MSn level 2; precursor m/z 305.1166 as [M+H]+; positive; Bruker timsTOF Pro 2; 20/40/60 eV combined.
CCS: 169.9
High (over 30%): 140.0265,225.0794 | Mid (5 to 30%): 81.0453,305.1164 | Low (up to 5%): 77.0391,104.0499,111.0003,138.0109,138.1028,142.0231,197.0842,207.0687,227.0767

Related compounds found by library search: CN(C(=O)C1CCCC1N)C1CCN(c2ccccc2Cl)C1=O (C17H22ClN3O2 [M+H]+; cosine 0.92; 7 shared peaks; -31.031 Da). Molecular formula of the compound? C15H17ClN4O. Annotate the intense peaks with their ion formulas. 225.0794 C11H14ClN2O+, 207.0687 C11H12ClN2+, 197.0842 C10H14ClN2+, 140.0265 C7H7ClN+, 138.0109 C7H5ClN+, 81.0453 C4H5N2+, 77.0391 C6H5+. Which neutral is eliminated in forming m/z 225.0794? C4H4N2. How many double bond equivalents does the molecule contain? 9. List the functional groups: lactam; tertiary amine; benzene ring; imidazole; aryl chloride. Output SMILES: N1(c2ccccc2Cl)CCC(N(C)Cc2c[nH]cn2)C1=O.
